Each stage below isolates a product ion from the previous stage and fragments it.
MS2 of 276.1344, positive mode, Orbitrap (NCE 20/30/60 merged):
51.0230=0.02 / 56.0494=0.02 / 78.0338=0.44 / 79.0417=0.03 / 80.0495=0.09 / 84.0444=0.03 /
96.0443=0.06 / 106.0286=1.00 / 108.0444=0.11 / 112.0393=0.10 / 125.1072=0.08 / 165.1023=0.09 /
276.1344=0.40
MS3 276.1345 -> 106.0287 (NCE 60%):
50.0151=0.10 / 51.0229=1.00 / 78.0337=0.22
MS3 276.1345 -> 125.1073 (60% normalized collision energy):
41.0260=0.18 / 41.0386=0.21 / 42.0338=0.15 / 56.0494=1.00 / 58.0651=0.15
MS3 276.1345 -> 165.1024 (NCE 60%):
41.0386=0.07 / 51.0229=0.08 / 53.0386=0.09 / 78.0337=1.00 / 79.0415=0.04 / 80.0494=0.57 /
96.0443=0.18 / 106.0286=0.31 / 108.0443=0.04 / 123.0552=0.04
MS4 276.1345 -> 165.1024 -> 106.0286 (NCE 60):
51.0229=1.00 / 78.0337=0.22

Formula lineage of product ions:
C14H18N3O3+ -(C8H14N2O2)-> C6H4NO+
C14H18N3O3+ -(C7H5NO3)-> C7H13N2+
C14H18N3O3+ -(C5H5NO2)-> C9H13N2O+ -(C3H9N)-> C6H4NO+
{"adduct": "[M+H]+", "formula": "C14H17N3O3", "smiles": "CCCN(C(=O)c1cccnc1)C1CC(=O)N(C)C1=O"}
